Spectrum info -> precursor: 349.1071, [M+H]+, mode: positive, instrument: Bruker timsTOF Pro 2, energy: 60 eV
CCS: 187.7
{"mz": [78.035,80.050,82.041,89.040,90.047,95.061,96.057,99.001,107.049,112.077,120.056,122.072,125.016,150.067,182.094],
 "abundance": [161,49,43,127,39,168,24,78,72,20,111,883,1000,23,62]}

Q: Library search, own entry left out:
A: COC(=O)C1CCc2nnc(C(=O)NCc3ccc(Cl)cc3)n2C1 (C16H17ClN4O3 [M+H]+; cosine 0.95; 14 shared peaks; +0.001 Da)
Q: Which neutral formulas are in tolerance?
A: C12H26FO4PS2 (+1.2 ppm), C16H17ClN4O3 (+2.6 ppm), C9H19F2N4O6P (-3.5 ppm), C12H21ClF3N2O2P (+4.9 ppm); 108 CHNOPSFCl formulas within 10 ppm
Q: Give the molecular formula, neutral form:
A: C16H17ClN4O3
Q: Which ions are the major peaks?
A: 125.016 C7H6Cl+; 120.056 C6H6N3+; 90.047 C7H6+; 89.040 C7H5+; 82.041 C3H4N3+
Q: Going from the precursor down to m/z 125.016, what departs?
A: C9H12N4O3
Q: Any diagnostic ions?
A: 125.016 = chlorobenzyl
Q: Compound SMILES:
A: COC(=O)C1CCn2c(nnc2C(=O)NCc2ccc(Cl)cc2)C1
